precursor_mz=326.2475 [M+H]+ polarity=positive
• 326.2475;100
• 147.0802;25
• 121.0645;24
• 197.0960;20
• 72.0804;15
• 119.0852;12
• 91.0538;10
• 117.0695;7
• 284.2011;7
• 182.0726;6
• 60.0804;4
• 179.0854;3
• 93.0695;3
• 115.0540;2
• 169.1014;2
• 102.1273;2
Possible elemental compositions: C12H29F2N7O (+0.2 ppm), C22H31NO (-1.0 ppm), C14H33ClFN5 (-1.9 ppm); 6 CHNOPSFCl formulas within 5 ppm
Formula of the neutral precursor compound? C22H31NO
Are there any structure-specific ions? 91.0538 = benzyl/tropylium
What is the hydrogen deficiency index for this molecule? 8
To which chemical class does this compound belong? Diphenylmethanes
Compound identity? tolterodine
Deduced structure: Cc1ccc(O)c(C(CCN(C(C)C)C(C)C)c2ccccc2)c1
Instrument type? Orbitrap ID-X
Collision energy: NCE 20/45/60 merged
